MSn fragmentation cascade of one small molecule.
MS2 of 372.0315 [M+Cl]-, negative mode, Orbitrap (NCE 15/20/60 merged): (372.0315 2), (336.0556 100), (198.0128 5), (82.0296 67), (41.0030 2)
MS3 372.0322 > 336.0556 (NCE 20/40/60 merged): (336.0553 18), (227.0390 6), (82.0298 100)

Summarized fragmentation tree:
C15H13Cl2FN3O3- -(ClH)-> C15H12ClFN3O3-
{"formula": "C15H13ClFN3O3", "smiles": "Cc1cc(C(=O)N2CC(C(=O)Nc3ccc(F)c(Cl)c3)C2)no1"}
